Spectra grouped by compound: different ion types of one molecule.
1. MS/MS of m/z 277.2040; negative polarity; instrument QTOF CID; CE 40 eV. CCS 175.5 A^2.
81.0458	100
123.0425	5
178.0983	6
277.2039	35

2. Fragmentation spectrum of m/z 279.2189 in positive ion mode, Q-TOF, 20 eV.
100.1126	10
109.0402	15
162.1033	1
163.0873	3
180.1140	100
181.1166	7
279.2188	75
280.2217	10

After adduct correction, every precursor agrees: 278.2113 from 277.2040 as [M-H]-; 278.2116 from 279.2189 as [M+H]+.
Empirical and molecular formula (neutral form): C15H26N4O. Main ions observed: from the [M+H]+ precursor, 180.1140 C9H14N3O+; 109.0402 C5H5N2O+; 100.1126 C6H14N+. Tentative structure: Cc1c[nH]nc1C(=O)NCC(C)(C)N1CCCC(C)C1.
